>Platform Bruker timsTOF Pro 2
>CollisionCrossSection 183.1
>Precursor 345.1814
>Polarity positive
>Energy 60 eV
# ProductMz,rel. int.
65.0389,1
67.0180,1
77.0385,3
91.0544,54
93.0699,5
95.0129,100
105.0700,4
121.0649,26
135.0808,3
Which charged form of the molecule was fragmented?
[M+H]+
What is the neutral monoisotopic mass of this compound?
344.1736
What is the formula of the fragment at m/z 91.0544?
C7H7+
From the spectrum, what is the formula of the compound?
C19H24N2O4
Substructures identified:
amide, methoxy, benzene ring, furan
Propose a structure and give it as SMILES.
COc1ccccc1C(C)(C)CNC(=O)C(C)NC(=O)c1ccoc1
